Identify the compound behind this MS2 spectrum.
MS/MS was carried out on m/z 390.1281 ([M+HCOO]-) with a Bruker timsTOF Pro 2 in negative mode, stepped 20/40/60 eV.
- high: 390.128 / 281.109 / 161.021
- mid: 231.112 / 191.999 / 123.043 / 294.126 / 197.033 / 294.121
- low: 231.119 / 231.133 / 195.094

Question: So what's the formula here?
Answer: C15H18F3N3O3
Question: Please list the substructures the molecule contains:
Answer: amide; urea; benzene ring; piperidine; aryl fluoride
Question: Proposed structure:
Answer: NC(=O)NCC1CCCCN1C(=O)c1ccc(OC(F)F)cc1F
